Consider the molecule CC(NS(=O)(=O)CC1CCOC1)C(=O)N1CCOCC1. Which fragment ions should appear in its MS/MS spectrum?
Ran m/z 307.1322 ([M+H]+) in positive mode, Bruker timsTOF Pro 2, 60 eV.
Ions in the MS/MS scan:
mz,intensity,formula
67.055,15,C5H7+
69.034,5,C4H5O+
70.065,13,C4H8N+
83.049,100,C5H7O+
88.076,61,C4H10NO+
100.076,24,C5H10NO+
114.092,7,C6H12NO+
149.029,4,
